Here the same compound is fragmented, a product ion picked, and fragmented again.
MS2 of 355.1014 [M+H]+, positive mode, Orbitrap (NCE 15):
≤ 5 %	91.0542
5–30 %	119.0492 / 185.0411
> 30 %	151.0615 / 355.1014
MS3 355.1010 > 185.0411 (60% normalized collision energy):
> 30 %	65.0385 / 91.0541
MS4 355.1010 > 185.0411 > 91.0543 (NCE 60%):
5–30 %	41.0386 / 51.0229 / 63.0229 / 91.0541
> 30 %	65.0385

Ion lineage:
C15H14F3N4O3+ -(C6H7FN4O)-> C9H7F2O2+ -(C2F2O2)-> C7H7+
What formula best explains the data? C15H13F3N4O3
Candidate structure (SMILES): o1nc(C)c2c(NC(CO)c3ccccc3OC(F)(F)F)ncnc12
Name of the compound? 2-({3-methyl-[1,2]oxazolo[5,4-d]pyrimidin-4-yl}amino)-2-[2-(trifluoromethoxy)phenyl]ethan-1-ol
